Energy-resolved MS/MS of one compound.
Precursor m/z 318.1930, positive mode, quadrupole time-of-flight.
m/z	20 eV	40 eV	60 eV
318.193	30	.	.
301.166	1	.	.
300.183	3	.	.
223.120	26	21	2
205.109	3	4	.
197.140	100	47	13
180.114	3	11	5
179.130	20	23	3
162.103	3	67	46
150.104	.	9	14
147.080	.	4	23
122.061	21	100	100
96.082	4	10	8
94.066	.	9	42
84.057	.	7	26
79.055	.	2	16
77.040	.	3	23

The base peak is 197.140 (C9H17N4O+) when the collision energy is low and 122.061 (C7H8NO+) when it is high.
{"adduct": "[M+H]+", "fragments": "223.120 C10H15N4O2+; 197.140 C9H17N4O+; 180.114 C9H14N3O+; 179.130 C9H15N4+; 162.103 C9H12N3+; 150.104 C8H12N3+; 122.061 C7H8NO+; 94.066 C6H8N+", "formula": "C16H23N5O2", "smiles": "Cc1cc(C)c(C(=O)NCC2CC(c3nncn3C)CC2O)[nH]1"}
